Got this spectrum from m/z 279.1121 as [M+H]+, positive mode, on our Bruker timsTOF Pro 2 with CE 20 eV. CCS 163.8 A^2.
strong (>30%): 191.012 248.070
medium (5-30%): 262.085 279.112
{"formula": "C12H14F4N2O", "fragments": "262.085 C12H12F4NO+, 248.070 C11H10F4NO+, 191.012 C8H3F4O+", "name": "N-(1-aminopropan-2-yl)-3-fluoro-N-methyl-5-(trifluoromethyl)benzamide", "smiles": "CC(CN)N(C)C(=O)c1cc(F)cc(C(F)(F)F)c1"}
